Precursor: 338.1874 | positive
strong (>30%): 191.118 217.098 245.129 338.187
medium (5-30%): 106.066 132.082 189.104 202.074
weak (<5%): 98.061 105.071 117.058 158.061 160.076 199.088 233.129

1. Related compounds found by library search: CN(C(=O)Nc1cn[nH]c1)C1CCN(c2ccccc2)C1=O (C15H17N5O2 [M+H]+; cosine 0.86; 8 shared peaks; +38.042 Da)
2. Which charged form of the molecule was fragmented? [M+H]+
3. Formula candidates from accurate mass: C14H29Cl2N5 (+0.4 ppm), C20H23N3O2 (+3.3 ppm), C17H24F5N (-8.2 ppm); 28 CHNOPSFCl formulas within 10 ppm
4. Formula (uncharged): C20H23N3O2
5. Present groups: lactam, urea, benzene ring
6. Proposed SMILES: Cc1cccc(C)c1NC(=O)N(C)C1CCN(c2ccccc2)C1=O
7. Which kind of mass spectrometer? Bruker timsTOF Pro 2
8. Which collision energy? 20/40/60 eV combined
9. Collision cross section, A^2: 184.2
